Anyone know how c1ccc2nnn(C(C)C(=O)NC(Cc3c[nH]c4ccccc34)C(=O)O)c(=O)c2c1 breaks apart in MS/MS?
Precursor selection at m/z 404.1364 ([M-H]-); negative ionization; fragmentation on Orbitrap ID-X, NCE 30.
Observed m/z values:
(100.0031,0.21); (116.0496,0.14); (130.0651,0.20); (142.0650,0.15); (144.0443,0.10); (146.0600,0.18); (157.0758,1.00); (174.0547,0.36)
